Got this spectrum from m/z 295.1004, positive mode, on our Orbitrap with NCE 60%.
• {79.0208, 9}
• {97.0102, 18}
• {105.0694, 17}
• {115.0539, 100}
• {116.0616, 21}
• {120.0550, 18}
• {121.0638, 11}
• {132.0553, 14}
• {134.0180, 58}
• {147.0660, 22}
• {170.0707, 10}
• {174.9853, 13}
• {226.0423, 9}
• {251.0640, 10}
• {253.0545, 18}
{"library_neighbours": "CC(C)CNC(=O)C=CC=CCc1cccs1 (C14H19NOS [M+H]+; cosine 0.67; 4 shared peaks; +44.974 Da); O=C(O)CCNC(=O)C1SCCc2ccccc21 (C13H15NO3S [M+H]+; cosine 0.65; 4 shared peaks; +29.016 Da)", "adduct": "[M+H-H2O]+", "neutral_mass": "312.1045", "formula": "C16H16N4OS", "rdbe": "11", "smiles": "OC(CNc1ncnc2ncccc12)(c1cccs1)C1CC1"}
